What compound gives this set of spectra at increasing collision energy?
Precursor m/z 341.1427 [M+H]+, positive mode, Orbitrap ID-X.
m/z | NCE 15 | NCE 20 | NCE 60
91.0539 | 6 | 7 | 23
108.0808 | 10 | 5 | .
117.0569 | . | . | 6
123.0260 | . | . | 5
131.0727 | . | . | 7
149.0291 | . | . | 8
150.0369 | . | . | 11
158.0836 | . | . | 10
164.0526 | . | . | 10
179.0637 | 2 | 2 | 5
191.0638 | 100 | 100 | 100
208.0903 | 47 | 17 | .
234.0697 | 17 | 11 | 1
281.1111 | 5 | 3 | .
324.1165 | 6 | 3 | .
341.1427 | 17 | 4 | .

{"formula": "C18H20N4OS", "smiles": "Cn1cc(-c2ccc(CCNC(=O)NCc3ccccc3)s2)cn1"}
